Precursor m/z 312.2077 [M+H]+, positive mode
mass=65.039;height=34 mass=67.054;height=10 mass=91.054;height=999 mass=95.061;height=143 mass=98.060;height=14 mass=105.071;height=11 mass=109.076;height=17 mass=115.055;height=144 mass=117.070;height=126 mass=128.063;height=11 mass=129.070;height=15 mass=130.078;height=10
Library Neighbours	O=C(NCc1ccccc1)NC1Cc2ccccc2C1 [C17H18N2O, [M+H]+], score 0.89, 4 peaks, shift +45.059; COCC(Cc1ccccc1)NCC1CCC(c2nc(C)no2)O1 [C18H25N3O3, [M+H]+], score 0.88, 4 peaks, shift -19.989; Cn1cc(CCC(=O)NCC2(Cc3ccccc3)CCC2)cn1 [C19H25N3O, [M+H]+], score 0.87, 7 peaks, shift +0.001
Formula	C19H25N3O
Smiles	Cn1cc(CCCNC(=O)C2(Cc3ccccc3)CCC2)cn1
Instrument	Bruker timsTOF Pro 2
Collision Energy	60 eV
Ccs	170.6
